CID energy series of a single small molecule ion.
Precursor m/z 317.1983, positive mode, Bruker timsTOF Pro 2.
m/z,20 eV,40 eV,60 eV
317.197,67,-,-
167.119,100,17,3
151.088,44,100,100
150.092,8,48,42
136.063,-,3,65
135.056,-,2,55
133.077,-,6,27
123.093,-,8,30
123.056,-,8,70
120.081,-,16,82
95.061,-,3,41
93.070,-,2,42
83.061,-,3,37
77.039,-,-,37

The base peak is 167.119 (C9H15N2O+) when the collision energy is low and 151.088 (C8H11N2O+) when it is high.
ADDUCT: [M+H]+
FRAGMENTS: 167.119 C9H15N2O+, 151.088 C8H11N2O+, 150.092 C9H12NO+, 136.063 C7H8N2O+, 135.056 C7H7N2O+, 133.077 C8H9N2+, 123.093 C7H11N2+, 123.056 C6H7N2O+
FORMULA: C17H24N4O2
SMILES: COc1c(C)cnc(CNC(=O)c2c(C)n[nH]c2C(C)C)c1C
